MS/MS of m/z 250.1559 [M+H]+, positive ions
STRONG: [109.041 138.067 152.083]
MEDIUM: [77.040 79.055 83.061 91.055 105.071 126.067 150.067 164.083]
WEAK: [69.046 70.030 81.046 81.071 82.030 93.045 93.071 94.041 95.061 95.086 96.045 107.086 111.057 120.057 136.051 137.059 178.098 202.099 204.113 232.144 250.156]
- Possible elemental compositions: C10H20FN3O3 (-1.0 ppm), C11H24NO3P (-3.0 ppm), C13H19N3O2 (+3.6 ppm), C8H20ClN7 (+7.0 ppm), C10H23N3O2S (-9.9 ppm); 6 CHNOPSFCl formulas within 10 ppm
- Elemental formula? C13H19N3O2
- Calculated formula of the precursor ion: C13H20N3O2+
- functional_groups: methoxy; pyrimidine
- SMILES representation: COc1ccnc(N2CCCC3(CCO3)CC2)n1
- MS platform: Bruker timsTOF Pro 2
- Energy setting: 40 eV
- Collision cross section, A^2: 152.0
